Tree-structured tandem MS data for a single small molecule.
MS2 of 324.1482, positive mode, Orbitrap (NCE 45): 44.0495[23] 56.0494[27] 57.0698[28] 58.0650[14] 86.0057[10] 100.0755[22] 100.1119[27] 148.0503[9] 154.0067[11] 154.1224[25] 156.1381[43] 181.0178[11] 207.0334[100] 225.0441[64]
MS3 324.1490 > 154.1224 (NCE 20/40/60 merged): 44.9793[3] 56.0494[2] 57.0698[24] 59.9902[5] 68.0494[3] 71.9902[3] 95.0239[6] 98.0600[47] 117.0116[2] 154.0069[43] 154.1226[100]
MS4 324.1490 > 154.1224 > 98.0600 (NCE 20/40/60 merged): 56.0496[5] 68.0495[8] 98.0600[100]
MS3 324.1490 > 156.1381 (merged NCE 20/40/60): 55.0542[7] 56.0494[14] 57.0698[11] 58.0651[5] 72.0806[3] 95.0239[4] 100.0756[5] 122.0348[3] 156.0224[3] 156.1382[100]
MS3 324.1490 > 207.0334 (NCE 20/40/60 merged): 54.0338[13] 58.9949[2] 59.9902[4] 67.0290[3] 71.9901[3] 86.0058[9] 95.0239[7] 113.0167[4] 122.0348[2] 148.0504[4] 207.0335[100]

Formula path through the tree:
C14H22N5O2S+ -(C5H6N4OS)-> C9H16NO+ -(C4H8)-> C5H8NO+
C14H22N5O2S+ -(C5H4N4OS)-> C9H18NO+
C14H22N5O2S+ -(C6H15NO)-> C8H7N4OS+
What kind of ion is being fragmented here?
[M+H]+
Determine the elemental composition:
C14H21N5O2S
Canonical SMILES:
CC(C)CN1CCOC(CNc2nnc(-c3ccon3)s2)C1
